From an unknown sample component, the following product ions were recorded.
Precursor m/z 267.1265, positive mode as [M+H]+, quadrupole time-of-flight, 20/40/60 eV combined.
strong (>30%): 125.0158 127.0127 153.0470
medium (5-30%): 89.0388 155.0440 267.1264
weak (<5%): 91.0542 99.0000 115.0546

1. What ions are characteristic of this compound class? 125.0158 = chlorobenzyl
2. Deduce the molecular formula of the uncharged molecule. C14H19ClN2O
3. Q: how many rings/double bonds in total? 6
4. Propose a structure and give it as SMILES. CC(C)(C(=O)N1CCC(N)C1)c1ccccc1Cl
